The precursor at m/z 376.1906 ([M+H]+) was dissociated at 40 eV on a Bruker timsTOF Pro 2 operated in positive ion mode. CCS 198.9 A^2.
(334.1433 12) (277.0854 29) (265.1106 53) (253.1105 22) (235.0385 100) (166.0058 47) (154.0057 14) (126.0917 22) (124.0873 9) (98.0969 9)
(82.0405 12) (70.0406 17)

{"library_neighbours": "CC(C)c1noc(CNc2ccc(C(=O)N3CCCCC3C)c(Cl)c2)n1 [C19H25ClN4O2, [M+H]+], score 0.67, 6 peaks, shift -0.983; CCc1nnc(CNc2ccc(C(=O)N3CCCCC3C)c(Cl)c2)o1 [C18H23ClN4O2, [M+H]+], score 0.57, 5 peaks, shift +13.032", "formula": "C19H26ClN5O", "groups": "amide, aniline nitrogen, benzene ring, piperidine, aryl chloride", "smiles": "CC1CCCCN1C(=O)c1ccc(NCc2ncnn2C(C)C)cc1Cl"}
